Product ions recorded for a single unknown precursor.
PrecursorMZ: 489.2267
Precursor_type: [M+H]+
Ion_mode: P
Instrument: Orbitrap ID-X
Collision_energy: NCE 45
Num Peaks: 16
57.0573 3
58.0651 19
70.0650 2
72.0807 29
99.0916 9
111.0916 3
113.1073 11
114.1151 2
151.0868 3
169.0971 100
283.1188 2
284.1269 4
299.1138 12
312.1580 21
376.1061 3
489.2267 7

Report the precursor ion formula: C23H33N6O4S+
Propose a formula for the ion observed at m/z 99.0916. C5H11N2+
Determine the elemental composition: C23H32N6O4S
What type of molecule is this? Benzene and substituted derivatives / Benzenesulfonamides
Annotated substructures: tertiary amine, sulfonamide, benzene ring, piperazine, imidazole
Candidate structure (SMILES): CCCc1nc(C)c2c(=O)nc(-c3cc(S(=O)(=O)N4CCN(CC)CC4)ccc3OCC)[nH]n12
